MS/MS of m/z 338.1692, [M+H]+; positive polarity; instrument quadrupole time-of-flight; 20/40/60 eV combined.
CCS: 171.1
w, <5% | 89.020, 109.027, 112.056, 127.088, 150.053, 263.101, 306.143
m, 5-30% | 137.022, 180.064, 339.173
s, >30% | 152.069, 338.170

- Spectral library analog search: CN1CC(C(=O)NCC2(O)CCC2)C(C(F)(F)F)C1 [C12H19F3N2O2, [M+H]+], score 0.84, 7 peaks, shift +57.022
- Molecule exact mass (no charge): 337.1613
- MolecularFormula: C14H22F3N3O3
- Give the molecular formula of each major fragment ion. 306.143 C13H19F3N3O2+, 180.064 C7H9F3NO+, 152.069 C6H9F3N+, 137.022 C5H4F3O+, 127.088 C6H11N2O+, 109.027 C4H4F3+
- What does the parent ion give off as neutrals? CH4O (methanol) to 306.143
- Report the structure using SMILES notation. COCCN1CCN(C(=O)C2CN(C)CC2C(F)(F)F)CC1=O
